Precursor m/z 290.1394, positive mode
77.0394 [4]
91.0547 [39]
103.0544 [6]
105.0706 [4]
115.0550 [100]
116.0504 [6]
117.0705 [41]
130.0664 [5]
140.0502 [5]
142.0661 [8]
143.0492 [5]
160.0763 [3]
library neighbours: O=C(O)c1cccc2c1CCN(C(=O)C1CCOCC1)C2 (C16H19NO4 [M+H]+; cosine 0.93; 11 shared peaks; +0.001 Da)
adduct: [M+H]+
formula: C16H19NO4
fragments: 143.0492 C10H7O+, 142.0661 C10H8N+, 130.0664 C9H8N+, 117.0705 C9H9+, 116.0504 C8H6N+, 115.0550 C9H7+, 103.0544 C8H7+, 91.0547 C7H7+
smiles: O=C(O)c1cccc2c1CCN(C(=O)C1CCCOC1)C2
instrument: Bruker timsTOF Pro 2
collision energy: 60 eV
ccs: 167.1
